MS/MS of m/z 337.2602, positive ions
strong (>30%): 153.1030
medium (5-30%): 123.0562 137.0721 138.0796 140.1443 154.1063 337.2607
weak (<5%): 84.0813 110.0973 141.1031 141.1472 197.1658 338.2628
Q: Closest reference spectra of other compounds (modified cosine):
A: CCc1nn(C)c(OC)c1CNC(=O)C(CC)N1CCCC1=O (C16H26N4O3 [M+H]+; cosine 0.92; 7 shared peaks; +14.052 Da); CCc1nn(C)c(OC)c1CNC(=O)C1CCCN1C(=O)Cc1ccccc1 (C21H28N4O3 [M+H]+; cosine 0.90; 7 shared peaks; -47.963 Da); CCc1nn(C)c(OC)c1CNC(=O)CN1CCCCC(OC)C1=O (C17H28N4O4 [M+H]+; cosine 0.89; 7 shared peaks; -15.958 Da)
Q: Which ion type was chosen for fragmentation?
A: [M+H]+
Q: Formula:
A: C18H32N4O2
Q: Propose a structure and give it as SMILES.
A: CCc1nn(C)c(OC)c1CNC(=O)C(C(C)C)N1CCCCC1
Q: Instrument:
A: Bruker timsTOF Pro 2
Q: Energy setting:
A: stepped 20/40/60 eV
Q: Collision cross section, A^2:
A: 187.1
